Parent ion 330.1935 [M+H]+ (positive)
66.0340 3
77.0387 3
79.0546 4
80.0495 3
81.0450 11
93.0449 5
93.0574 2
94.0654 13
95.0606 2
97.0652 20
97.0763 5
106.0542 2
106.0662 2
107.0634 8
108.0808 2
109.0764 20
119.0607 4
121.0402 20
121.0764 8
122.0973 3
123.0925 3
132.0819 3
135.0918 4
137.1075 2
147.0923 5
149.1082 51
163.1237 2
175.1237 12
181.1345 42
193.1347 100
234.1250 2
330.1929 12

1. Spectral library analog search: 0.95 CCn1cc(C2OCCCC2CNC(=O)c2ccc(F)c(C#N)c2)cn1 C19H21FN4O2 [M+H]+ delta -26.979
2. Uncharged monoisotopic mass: 329.1852
3. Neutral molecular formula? C17H23N5O2
4. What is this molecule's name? N-{[(2R,3S)-2-(1-ethyl-1H-pyrazol-4-yl)oxan-3-yl]methyl}-4-methylpyrimidine-5-carboxamide
5. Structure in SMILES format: CCn1cc(C2OCCCC2CNC(=O)c2cncnc2C)cn1
6. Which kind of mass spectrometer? Bruker timsTOF Pro 2
7. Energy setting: 20/40/60 eV combined
8. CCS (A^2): 184.9
